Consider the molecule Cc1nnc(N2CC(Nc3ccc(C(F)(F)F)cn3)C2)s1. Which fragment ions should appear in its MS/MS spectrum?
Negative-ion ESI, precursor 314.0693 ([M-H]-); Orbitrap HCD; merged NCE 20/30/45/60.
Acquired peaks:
M/Z | 57.9753 | 67.0299 | 72.9863 | 99.0017 | 114.0128 | 128.0281 | 134.0218 | 140.0281 | 147.0364 | 160.0378 | 161.0325 | 167.0425 | 185.0328 | 187.0481 | 221.0634 | 239.0541 | 241.0696 | 273.0417 | 280.0805 | 314.0680
Intensity | 27 | 7 | 4 | 22 | 18 | 4 | 5 | 7 | 13 | 16 | 26 | 12 | 7 | 45 | 5 | 8 | 16 | 7 | 5 | 100
